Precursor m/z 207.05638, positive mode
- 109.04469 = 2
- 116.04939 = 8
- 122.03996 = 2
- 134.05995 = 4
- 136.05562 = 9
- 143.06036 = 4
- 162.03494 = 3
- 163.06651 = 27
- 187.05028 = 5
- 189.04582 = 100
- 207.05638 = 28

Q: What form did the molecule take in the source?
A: [M+H]+
Q: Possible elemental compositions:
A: C10H7FN2O2 (-0.3 ppm), C7H11ClF4 (+2.7 ppm), C11H11O2P (-2.7 ppm), C12H11ClO (-3.6 ppm), C5H8ClFN6 (+3.9 ppm); 6 CHNOPSFCl formulas within 5 ppm
Q: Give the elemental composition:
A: C10H7FN2O2
Q: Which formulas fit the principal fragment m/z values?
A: 189.04582 C10H6FN2O+, 187.05028 C10H7N2O2+, 163.06651 C9H8FN2+, 143.06036 C9H7N2+
Q: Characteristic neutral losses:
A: H2O (water) to 189.04582; FH (hydrogen fluoride) to 187.05028; CO2 (carbon dioxide) to 163.06651
Q: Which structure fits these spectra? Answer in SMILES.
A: O=C(O)c1cn[nH]c1-c1ccccc1F
Q: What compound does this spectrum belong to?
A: 3-(2-FLUOROPHENYL)-1H-PYRAZOLE-4-CARBOXYLIC ACID
Q: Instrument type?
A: Orbitrap ID-X
Q: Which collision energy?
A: NCE 30
